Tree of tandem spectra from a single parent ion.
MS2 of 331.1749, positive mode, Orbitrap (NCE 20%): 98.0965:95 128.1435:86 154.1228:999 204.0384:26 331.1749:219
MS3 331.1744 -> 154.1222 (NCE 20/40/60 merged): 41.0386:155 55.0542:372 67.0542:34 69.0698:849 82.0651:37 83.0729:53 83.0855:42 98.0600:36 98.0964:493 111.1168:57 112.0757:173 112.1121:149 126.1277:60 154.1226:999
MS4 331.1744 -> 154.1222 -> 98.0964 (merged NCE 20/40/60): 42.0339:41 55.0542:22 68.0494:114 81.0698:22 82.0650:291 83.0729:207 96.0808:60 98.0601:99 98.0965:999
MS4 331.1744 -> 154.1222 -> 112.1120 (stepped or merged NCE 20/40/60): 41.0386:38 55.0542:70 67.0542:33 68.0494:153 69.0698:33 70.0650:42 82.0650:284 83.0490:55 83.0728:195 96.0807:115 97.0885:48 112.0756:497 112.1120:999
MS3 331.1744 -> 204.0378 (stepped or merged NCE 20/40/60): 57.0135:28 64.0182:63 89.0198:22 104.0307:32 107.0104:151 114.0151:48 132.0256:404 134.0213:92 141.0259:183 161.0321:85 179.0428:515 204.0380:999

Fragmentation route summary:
C15H22F3N4O+ -(C6H6F3N3)-> C9H16NO+ -(C3H4O)-> C6H12N+
C15H22F3N4O+ -(C6H6F3N3)-> C9H16NO+ -(C2H2O)-> C7H14N+
C15H22F3N4O+ -(C8H17N)-> C7H5F3N3O+
{"adduct": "[M+H]+", "formula": "C15H21F3N4O", "smiles": "CC1CCN(C(=O)NCc2nccc(C(F)(F)F)n2)CC1(C)C"}
